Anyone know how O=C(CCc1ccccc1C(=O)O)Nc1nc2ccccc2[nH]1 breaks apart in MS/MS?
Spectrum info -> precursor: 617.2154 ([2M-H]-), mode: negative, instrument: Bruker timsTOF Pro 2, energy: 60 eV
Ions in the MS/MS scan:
strong (>30%): 132.0569
medium (5-30%): 158.0352 264.1146
weak (<5%): 109.0402 131.0499 308.1026
